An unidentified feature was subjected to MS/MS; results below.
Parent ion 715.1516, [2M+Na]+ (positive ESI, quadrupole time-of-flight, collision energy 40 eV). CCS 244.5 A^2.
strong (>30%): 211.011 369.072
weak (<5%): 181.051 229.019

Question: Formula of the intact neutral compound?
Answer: C17H18N2O2S2
Question: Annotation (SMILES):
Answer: CC(C)c1nc(CS(=O)Cc2cc(-c3ccccc3)no2)cs1
